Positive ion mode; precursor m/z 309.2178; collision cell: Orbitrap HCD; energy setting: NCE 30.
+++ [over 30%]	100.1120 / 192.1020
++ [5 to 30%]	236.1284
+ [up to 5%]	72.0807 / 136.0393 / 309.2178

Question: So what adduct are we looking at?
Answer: [M+H]+
Question: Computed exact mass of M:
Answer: 308.2100
Question: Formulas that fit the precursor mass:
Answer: C17H28N2O3 (+1.7 ppm), C14H29FN2O4 (-2.0 ppm), C12H29ClN6O (+4.5 ppm); 7 CHNOPSFCl formulas within 5 ppm
Question: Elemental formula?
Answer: C17H28N2O3
Question: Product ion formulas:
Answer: 236.1284 C13H18NO3+; 192.1020 C11H14NO2+; 100.1120 C6H14N+
Question: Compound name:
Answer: Oxybuprocaine
Question: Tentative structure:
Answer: CCCCOc1cc(C(=O)OCCN(CC)CC)ccc1N
